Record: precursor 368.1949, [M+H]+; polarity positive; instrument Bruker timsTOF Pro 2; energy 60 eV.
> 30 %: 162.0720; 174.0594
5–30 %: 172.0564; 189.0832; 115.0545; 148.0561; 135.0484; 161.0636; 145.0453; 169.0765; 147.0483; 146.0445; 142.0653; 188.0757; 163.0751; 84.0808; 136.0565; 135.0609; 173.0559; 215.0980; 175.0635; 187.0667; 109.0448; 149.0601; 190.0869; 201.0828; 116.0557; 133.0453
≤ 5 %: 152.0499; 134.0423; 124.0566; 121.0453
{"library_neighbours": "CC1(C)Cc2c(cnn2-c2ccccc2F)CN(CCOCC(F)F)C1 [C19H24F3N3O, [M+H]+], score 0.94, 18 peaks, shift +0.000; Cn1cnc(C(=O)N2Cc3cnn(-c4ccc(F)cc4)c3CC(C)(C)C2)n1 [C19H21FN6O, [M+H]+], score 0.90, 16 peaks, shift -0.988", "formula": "C19H24F3N3O", "fragments": "188.0757 C8H10F2N2O+; 169.0765 C11H9N2+; 162.0720 C7H10F2NO+; 136.0565 C5H8F2NO+; 84.0808 C5H10N+", "smiles": "CC1(C)Cc2c(cnn2-c2ccc(F)cc2)CN(CCOCC(F)F)C1"}
